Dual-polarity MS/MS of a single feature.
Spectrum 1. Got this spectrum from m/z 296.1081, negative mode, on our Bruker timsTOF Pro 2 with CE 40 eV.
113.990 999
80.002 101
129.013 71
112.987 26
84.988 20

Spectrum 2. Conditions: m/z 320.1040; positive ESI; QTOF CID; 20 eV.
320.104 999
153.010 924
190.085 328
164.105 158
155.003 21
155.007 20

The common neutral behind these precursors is 297.1154 from 296.1081 as [M-H]-, 297.1148 from 320.1040 as [M+Na]+.
1. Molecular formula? C13H19N3O3S
2. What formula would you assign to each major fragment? from the [M+Na]+ precursor, 190.085 C9H13NNaO2+; 164.105 C8H15NNaO+; 153.010 C4H6N2NaOS+
3. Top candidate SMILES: COc1cnc(NC(=O)NC2(C3CCCCO3)CC2)s1
